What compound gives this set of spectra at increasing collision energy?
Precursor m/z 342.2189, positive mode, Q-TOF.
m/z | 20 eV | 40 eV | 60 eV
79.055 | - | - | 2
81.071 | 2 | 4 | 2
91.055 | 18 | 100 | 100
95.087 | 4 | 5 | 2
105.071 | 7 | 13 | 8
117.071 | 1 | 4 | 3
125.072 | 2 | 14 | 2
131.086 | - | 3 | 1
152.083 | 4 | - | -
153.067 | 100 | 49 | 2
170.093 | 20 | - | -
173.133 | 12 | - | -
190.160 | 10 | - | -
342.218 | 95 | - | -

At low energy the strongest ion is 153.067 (C7H9N2O2+), but at high energy 91.055 (C7H7+) outgrows it.
1. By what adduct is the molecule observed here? [M+H]+
2. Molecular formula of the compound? C20H27N3O2
3. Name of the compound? N-(1-cyclopentyl-2-phenylethyl)-4-(3-methyl-1,2,4-oxadiazol-5-yl)butanamide
4. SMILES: Cc1noc(CCCC(=O)NC(Cc2ccccc2)C2CCCC2)n1
